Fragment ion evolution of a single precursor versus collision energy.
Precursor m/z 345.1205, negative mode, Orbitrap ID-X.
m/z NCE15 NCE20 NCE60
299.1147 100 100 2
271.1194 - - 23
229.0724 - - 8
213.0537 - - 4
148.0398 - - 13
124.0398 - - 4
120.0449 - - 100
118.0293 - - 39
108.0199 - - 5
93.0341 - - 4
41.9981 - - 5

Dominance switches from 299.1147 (C15H15N4O3-) to 120.0449 (C7H6NO-) across the collision energy range.
{"adduct": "[M+HCOO]-", "fragments": "299.1147 C15H15N4O3-, 271.1194 C14H15N4O2-, 148.0398 C8H6NO2-, 120.0449 C7H6NO-, 118.0293 C7H4NO-", "formula": "C15H16N4O3", "smiles": "CC(C)n1cc(NC(=O)c2ccc3c(c2)NC(=O)CO3)cn1"}
